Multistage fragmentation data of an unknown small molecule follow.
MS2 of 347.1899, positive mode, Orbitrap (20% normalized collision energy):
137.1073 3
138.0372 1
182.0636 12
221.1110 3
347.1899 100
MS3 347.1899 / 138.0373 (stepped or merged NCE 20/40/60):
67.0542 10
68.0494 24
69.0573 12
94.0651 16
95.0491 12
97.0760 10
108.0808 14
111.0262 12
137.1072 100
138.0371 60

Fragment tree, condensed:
C18H27N4OS+, minus C11H19N3O gives C7H8NS+
Which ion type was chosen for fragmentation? [M+H]+
What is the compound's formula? C18H26N4OS
Please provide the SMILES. Cc1nc(C(C)(C)C)sc1C(=O)N(C)Cc1cnc(C(C)C)nc1
